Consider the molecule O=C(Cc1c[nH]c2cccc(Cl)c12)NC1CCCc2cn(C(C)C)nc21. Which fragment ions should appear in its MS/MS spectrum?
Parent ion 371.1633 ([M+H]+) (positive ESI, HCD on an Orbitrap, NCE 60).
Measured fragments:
94.065 (8) <C6H8N+>
121.076 (100) <C7H9N2+>
163.123 (15) <C10H15N2+>
164.026 (3) <C9H7ClN+>
